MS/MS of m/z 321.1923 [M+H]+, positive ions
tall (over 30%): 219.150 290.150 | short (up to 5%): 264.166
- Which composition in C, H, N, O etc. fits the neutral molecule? C16H24N4O3
- Precursor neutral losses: CH5N (methylamine) to 290.150
- Identify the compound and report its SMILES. CNC(=O)NC(=O)C(C)N1CCN(c2cccc(OC)c2)CC1
- MS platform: Bruker timsTOF Pro 2
- Which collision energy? 20 eV
- Collision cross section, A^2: 180.9
